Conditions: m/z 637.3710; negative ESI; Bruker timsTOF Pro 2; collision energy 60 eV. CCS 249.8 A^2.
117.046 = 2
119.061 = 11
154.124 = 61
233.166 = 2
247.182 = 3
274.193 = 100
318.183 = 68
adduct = [2M-H]-
formula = C17H25N3O3
groups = carboxylic acid; amide; pyrazole
smiles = CC(C)(C(=O)NC1CCCn2nc(C(=O)O)cc21)C1CCCC1
name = 4-(2-cyclopentyl-2-methylpropanamido)-4H,5H,6H,7H-pyrazolo[1,5-a]pyridine-2-carboxylic acid
